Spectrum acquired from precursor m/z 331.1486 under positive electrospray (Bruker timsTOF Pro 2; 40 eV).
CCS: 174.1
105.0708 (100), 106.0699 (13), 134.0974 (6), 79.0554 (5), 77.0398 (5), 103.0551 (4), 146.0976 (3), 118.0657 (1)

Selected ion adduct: [M+H]+
What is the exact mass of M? 330.1402
Formula: C18H22N2O2S
Class-specific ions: 77.0398 = phenyl
SMILES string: c1(CS(=O)(=O)NCC2(c3ccccn3)CCC2)ccccc1C
